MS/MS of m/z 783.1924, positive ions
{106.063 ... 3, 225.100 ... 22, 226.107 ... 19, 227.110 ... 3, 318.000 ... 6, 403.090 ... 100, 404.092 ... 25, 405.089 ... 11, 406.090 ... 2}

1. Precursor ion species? [2M+Na]+
2. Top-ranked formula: C18H18F2N2O3S
3. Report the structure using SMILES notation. O=C(c1ccccc1NS(=O)(=O)c1ccc(F)cc1F)N1CCCCC1
4. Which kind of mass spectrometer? Bruker timsTOF Pro 2
5. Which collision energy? 60 eV
6. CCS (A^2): 266.8
